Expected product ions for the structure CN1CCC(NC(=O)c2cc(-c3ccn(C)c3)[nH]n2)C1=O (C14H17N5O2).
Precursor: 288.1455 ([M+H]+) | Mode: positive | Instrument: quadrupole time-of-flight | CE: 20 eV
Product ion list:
98.061 (36), 173.083 (8), 174.067 (100), 242.140 (57), 270.135 (84), 288.146 (45)
CCS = 169.4
